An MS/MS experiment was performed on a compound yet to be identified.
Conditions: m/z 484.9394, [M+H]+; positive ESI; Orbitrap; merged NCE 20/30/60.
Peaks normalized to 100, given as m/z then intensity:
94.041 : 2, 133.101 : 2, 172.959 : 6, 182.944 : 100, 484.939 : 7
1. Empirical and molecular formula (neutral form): C18H14BrClN2O3S2
2. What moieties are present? sulfone, aniline nitrogen, thioether, benzene ring, aryl chloride, aryl bromide
3. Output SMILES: O=C(N=C1SC2CS(=O)(=O)CC2N1c1ccc(Cl)cc1)c1ccc(Br)cc1
